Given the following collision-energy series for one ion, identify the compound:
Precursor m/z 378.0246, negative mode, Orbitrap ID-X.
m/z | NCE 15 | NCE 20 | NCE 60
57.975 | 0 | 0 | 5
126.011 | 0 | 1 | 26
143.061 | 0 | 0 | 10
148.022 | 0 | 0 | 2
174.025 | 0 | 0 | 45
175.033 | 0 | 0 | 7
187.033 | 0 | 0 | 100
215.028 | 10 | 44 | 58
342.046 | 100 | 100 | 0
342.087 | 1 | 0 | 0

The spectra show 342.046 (C17H13ClN3OS-) as the strongest signal at low energy, with 187.033 (C10H7N2S-) taking its place at high energy.
Adduct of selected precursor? [M+Cl]-. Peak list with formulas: 342.046 C17H13ClN3OS-, 187.033 C10H7N2S-, 174.025 C9H6N2S-, 143.061 C9H7N2-, 126.011 C6H5ClN-. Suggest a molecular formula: C17H14ClN3OS. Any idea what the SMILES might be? C(Sc1ncc(-c2ccccc2)[nH]1)C(=O)Nc1cccc(Cl)c1.
